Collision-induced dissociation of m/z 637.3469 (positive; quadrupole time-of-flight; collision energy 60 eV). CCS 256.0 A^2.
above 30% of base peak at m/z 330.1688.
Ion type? [2M+Na]+
Deduce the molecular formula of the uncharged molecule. C17H25NO4
Formula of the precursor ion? C34H50N2NaO8+
